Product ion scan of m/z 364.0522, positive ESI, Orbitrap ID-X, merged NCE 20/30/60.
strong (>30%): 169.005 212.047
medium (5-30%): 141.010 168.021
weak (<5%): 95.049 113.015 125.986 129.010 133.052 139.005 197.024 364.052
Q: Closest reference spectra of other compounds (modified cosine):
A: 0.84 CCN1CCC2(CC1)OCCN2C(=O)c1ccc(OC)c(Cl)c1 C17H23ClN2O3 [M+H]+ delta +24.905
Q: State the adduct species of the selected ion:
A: [M+H]+
Q: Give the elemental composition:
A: C16H14ClN3O3S
Q: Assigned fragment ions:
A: 212.047 C10H11ClNO2+, 169.005 C8H6ClO2+, 168.021 C8H7ClNO+, 141.010 C7H6ClO+
Q: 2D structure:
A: n1(CCNC(=O)c2ccc(Cl)cc2OC)cnc2ccsc2c1=O
